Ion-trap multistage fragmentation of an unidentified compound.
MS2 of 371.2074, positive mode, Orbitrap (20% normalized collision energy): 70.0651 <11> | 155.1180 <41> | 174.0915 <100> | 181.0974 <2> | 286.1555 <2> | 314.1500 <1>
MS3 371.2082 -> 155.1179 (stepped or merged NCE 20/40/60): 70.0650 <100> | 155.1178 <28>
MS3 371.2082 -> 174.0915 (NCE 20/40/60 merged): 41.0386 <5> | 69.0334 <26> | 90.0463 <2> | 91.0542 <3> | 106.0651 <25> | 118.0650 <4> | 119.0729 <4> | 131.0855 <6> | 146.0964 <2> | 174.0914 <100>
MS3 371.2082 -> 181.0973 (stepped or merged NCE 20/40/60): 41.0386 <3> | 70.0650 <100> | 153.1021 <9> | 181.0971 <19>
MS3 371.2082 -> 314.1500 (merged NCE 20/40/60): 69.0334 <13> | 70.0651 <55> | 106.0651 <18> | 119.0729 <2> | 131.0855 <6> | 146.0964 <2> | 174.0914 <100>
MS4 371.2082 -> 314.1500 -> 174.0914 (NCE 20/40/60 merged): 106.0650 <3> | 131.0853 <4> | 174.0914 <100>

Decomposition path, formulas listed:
C20H27N4O3+ -(C12H12N2O2)-> C8H15N2O+
C20H27N4O3+ -(C9H15N3O2)-> C11H12NO+
C20H27N4O3+ -(C11H14N2O)-> C9H13N2O2+
C20H27N4O3+ -(C3H7N)-> C17H20N3O3+ -(C6H8N2O2)-> C11H12NO+
Question: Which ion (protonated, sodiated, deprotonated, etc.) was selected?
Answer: [M+H]+
Question: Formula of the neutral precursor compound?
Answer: C20H26N4O3
Question: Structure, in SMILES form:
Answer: C(NC(=O)N1CCCC1C(=O)NC1CC1)c1ccc(N2CCCC2=O)cc1
